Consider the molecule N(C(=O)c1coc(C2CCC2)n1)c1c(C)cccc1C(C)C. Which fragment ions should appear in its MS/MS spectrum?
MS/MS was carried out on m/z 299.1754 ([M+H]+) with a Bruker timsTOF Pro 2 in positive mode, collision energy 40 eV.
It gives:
high, > 30 %:
150.056 [C8H8NO2+]
mid, 5–30 %:
122.061 [C7H8NO+]; 94.066 [C6H8N+]; 168.067; 122.025 [C6H4NO2+]; 158.097 [C11H12N+]; 211.088 [C13H11N2O+]
low, ≤ 5 %:
239.119 [C15H15N2O+]; 130.066 [C9H8N+]; 96.045 [C5H6NO+]
